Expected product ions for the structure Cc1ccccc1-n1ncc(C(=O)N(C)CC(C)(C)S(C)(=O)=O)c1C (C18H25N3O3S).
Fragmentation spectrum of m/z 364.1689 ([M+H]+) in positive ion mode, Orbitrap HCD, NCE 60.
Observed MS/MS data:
199.086	999
132.081	208
130.065	95
86.096	94
171.092	80
172.099	78
55.054	76
157.076	66
199.122	64
144.081	63
84.080	63
214.097	60
